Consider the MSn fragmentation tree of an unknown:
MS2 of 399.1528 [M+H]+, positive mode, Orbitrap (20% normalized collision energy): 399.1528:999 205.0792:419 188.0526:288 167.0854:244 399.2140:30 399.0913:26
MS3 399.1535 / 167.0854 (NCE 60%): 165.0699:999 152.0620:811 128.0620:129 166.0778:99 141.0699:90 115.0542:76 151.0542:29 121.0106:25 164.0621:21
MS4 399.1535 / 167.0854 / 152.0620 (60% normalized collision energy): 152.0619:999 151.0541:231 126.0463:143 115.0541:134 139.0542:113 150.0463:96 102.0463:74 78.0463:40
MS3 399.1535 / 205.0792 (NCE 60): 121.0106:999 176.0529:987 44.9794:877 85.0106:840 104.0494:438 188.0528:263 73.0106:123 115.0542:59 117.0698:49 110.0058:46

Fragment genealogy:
C25H23N2OS+, minus C12H12N2OS gives C13H11+, minus CH3 gives C12H8+
C25H23N2OS+, minus C14H10O gives C11H13N2S+
Question: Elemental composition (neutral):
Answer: C25H22N2OS
Question: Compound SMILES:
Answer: O=C(NCCc1csc(-c2ccccc2)n1)C(c1ccccc1)c1ccccc1
